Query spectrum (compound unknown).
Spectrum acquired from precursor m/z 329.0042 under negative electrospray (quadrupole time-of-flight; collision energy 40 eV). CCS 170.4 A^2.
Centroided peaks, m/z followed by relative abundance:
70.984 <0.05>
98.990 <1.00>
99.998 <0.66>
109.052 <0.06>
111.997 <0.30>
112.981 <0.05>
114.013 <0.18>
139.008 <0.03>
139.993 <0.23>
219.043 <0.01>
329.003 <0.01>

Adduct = [M-H]-
Formula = C12H12Cl2N4OS
Smiles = CC(NC(=O)CSc1nnc[nH]1)c1ccc(Cl)cc1Cl
